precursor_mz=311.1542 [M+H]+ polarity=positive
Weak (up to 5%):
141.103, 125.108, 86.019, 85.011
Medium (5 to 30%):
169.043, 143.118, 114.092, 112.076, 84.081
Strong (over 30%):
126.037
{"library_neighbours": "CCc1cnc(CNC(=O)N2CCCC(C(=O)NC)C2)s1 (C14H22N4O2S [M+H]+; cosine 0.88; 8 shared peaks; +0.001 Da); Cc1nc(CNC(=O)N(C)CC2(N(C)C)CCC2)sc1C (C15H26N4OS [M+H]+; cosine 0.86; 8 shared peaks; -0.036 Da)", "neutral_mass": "310.1463", "formula": "C14H22N4O2S", "fragments": "169.043 C7H9N2OS+, 143.118 C7H15N2O+, 126.037 C6H8NS+, 112.076 C6H10NO+, 84.081 C5H10N+", "diagnostic_ions": "84.081 = tetrahydropyridinium (piperidine type)", "smiles": "CNC(=O)C1CCCN(C(=O)NCc2nc(C)c(C)s2)C1", "name": "N1-[(4,5-dimethyl-1,3-thiazol-2-yl)methyl]-N3-methylpiperidine-1,3-dicarboxamide", "instrument": "Bruker timsTOF Pro 2", "collision_energy": "40 eV", "ccs": "171.5"}
